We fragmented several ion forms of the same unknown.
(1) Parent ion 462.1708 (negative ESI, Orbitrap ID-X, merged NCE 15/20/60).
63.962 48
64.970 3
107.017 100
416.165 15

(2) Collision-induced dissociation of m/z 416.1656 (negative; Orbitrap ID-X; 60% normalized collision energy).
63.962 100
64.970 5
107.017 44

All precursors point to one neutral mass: 417.1726 from 462.1708 as [M+HCOO]-, 417.1729 from 416.1656 as [M-H]-.
Question: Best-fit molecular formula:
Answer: C21H27N3O4S
Question: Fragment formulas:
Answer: from the [M-H]- precursor, 107.017 C3H7O2S-, 64.970 HO2S-, 63.962 O2S-
Question: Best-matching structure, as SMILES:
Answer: CCCS(=O)(=O)N1CCCc2cc(NC(=O)Nc3ccccc3OCC)ccc21
